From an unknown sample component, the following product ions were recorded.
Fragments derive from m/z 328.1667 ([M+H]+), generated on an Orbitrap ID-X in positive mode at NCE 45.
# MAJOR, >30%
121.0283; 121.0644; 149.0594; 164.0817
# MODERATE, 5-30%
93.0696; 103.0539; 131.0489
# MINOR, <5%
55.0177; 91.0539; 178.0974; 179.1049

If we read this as [M+H]+, the neutral should be 328.1667 - 1.0073 = 327.1594 Da.
Candidates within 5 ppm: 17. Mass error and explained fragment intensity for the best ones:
C15H22FN3O4 0.0 ppm, 100%
C16H26NO4P -1.6 ppm, 83%
C18H21N3O3 +3.5 ppm, 100%
Candidate C18H21N3O3 preferred (+3.5 ppm, RDBE 10); candidates such as C15H22FN3O4 achieve the same coverage only with more heteroatom kinds.
Annotated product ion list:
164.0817 C8H10N3O+, loss of C10H12O2
149.0594 C9H9O2+, loss of C9H13N3O
131.0489 C9H7O+, loss of C9H15N3O2
121.0644 C8H9O+, loss of C10H13N3O2
121.0283 C7H5O2+, loss of C11H17N3O
103.0539 C8H7+, loss of C10H15N3O3
93.0696 C7H9+, loss of C11H13N3O3
Suggested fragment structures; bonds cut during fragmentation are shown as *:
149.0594 *C(=O)c1ccccc1OCC
121.0644 *c1ccccc1OCC
121.0283 *Oc1ccccc1C(*)=O
Compound: CCOc1ccccc1C(=O)N1CCN(C)c2nc(OC)ccc21; Formula: C18H21N3O3
